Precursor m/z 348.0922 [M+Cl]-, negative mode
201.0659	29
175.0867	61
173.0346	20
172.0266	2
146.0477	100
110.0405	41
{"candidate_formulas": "C9H18ClF2N7O (-0.5 ppm), C17H16FN3O2 (+0.5 ppm), C12H19F4N3S (-2.5 ppm); 19 CHNOPSFCl formulas within 5 ppm", "formula": "C17H16FN3O2", "groups": "lactam; urea; benzene ring; aryl fluoride", "smiles": "CCN1C(=O)Cc2cc(NC(=O)Nc3ccc(F)cc3)ccc21", "instrument": "Orbitrap ID-X", "collision_energy": "NCE 60%"}
